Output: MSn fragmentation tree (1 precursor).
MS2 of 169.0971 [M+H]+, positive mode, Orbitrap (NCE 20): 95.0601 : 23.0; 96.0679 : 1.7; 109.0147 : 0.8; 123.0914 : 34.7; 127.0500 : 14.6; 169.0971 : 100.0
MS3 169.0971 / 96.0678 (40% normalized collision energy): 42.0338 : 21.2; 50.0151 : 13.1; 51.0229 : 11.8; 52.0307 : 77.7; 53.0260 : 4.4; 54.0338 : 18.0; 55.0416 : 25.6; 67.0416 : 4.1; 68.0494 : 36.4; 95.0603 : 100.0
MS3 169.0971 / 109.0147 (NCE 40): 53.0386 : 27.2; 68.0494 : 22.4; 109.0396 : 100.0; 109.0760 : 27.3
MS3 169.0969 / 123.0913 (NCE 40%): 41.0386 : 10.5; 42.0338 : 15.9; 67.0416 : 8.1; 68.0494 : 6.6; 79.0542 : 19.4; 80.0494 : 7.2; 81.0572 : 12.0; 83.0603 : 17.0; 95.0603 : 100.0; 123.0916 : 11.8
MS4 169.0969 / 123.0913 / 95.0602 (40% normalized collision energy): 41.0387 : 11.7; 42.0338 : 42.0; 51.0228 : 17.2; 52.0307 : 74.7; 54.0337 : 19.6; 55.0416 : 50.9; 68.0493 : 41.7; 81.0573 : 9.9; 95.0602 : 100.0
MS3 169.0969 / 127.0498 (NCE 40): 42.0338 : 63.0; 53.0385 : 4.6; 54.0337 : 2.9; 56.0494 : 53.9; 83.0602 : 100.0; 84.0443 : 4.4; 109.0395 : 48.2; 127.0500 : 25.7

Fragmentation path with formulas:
C8H13N2O2+, minus C3H5O2 gives C5H8N2+
C8H13N2O2+, minus CH2O2 gives C7H11N2+, minus C2H4 gives C5H7N2+
C8H13N2O2+, minus C3H6 gives C5H7N2O2+
Based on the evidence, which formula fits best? C8H12N2O2
Write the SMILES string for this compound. CC(Cc1ccnn1C)C(=O)O
